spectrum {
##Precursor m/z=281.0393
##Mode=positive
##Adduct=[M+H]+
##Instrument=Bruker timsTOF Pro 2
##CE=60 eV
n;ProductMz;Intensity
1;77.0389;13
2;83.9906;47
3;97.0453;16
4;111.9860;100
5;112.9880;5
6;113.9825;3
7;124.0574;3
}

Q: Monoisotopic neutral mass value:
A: 280.0318
Q: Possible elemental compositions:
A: C12H9FN2O3S (+0.8 ppm), C10H11F3N2S2 (+1.6 ppm), C8H13F4O2PS (+3.7 ppm), C9H8ClF3N4O (-6.6 ppm); 60 CHNOPSFCl formulas within 10 ppm
Q: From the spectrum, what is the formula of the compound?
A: C12H9FN2O3S
Q: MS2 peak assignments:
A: 97.0453 C6H6F+, 83.9906 C3H2NS+, 77.0389 C6H5+
Q: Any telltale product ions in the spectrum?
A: 77.0389 = phenyl
Q: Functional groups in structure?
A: carboxylic acid; amide; benzene ring; thiazole; aryl fluoride
Q: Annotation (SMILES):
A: Fc1ccccc1C(NC(=O)c1cscn1)C(=O)O
